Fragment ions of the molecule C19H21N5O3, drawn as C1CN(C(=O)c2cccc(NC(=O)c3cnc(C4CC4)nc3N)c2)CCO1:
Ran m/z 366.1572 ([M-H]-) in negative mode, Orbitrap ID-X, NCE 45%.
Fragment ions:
41.9981 286
67.0296 196
134.0718 999
160.0510 274
205.0975 178
210.1029 396
323.1508 973
366.1568 158
